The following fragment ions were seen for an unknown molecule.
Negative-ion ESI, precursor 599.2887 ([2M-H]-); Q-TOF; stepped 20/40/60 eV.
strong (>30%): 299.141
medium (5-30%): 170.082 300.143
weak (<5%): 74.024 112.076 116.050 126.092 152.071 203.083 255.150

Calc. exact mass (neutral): 300.1474
Report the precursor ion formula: C34H39N4O6-
Formula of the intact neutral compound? C17H20N2O3
Connectivity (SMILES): C1CCC(C(=O)NC(Cc2c[nH]c3ccccc23)C(=O)O)C1
